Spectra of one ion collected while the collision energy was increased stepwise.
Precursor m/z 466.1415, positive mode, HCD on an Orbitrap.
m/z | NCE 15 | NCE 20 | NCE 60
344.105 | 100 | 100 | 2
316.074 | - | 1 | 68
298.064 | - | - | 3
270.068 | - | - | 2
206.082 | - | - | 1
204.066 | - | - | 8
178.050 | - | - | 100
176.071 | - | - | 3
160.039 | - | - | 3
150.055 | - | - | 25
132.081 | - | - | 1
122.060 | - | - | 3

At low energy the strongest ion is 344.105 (C19H19ClNO3+), but at high energy 178.050 (C9H8NO3+) outgrows it.
Q: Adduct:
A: [M+H]+
Q: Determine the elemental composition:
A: C26H24ClNO5
Q: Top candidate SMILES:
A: CCOC(=O)C1=C(C)NC2=C(C(=O)CC(c3ccc(Cl)cc3)C2)C1c1ccc2c(c1)OCO2
